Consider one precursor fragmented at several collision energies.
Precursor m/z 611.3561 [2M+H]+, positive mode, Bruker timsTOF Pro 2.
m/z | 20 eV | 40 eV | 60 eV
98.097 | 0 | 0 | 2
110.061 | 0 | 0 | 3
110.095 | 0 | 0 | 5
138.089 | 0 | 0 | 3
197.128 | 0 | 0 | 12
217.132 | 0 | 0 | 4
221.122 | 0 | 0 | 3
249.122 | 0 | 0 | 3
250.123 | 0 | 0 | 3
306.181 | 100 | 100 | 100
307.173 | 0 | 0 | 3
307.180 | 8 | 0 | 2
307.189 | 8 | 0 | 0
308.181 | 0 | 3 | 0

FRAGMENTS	306.181 C16H24N3O3+, 197.128 C10H17N2O2+
FORMULA	C16H23N3O3
NAME	6-[(4aS,8aR)-6-ethyl-octahydro-2H-pyrido[4,3-b][1,4]oxazine-4-carbonyl]-1-methyl-1,2-dihydropyridin-2-one
SMILES	CCN1CCC2OCCN(C(=O)c3cccc(=O)n3C)C2C1
